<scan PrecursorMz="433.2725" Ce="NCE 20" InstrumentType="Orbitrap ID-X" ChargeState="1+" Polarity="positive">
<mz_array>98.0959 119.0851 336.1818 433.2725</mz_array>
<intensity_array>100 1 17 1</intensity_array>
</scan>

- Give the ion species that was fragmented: [M+H]+
- Molecular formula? C25H32N6O
- Ion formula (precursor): C25H33N6O+
- MS2 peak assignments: 336.1818 C19H22N5O+, 98.0959 C6H12N+
- Assigned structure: CN1CCN(c2ccc(-n3cc(-c4ccncc4OCC4CCNCC4)cn3)cc2)CC1
- What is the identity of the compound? MELK-8a
